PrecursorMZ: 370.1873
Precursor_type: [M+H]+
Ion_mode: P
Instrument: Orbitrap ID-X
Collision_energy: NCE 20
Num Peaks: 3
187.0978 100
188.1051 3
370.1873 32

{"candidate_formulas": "C19H23N5O3 (-0.2 ppm), C13H24N9O2P (+2.6 ppm), C14H26F3N5OS (-2.7 ppm), C14H23F4N5O2 (+3.3 ppm), C18H27NO7 (+3.4 ppm); 25 CHNOPSFCl formulas within 5 ppm", "formula": "C19H23N5O3", "fragments": "187.0978 C10H11N4+", "class": "Organoheterocyclic compounds > Diazanaphthalenes > Benzodiazines", "smiles": "n1c(N)nc2ccc(CNc3cc(OC)c(OC)c(OC)c3)c(C)c2c1N", "name": "trimetrexate"}
